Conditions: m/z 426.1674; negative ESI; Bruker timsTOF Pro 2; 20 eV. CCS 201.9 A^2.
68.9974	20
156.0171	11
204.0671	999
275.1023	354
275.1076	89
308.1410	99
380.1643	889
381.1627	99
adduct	[M+HCOO]-
neutral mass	381.1689
candidate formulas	C21H23N3O4 (+0.9 ppm), C14H23N9O2S (-0.9 ppm), C19H20FN7O (-5.6 ppm); 79 CHNOPSFCl formulas within 10 ppm
formula	C21H23N3O4
neutral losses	CH2O2 (formic acid from the adduct) to 380.1643
groups	ester, amide, lactam, benzene ring, pyridine
smiles	CC(OC(=O)c1cccc(N2CCCC2=O)c1)C(=O)NCCc1ccncc1
name	1-{[2-(pyridin-4-yl)ethyl]carbamoyl}ethyl 3-(2-oxopyrrolidin-1-yl)benzoate
